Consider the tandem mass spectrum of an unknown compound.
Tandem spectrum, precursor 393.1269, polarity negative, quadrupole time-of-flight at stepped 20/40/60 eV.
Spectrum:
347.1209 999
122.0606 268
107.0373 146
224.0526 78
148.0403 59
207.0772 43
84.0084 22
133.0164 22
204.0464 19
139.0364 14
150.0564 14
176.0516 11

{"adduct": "[M+HCOO]-", "neutral_mass": "348.1285", "precursor_ion": "C19H19F2N2O5-", "fragments": "347.1209 C18H17F2N2O3-, 224.0526 C11H8F2NO2-, 148.0403 C8H6NO2-, 122.0606 C7H8NO-, 107.0373 C6H5NO-", "neutral_losses": "CH2O2 (formic acid from the adduct) to 347.1209", "formula": "C18H18F2N2O3", "rdbe": "10", "groups": "amide, alcohol, methoxy, benzene ring, pyridine, pyrrolidine, aryl fluoride", "smiles": "COc1ccc(CC(=O)N2CC(O)CC2c2ccc(F)c(F)c2)nc1", "name": "1-[2-(3,4-difluorophenyl)-4-hydroxypyrrolidin-1-yl]-2-(5-methoxypyridin-2-yl)ethan-1-one"}
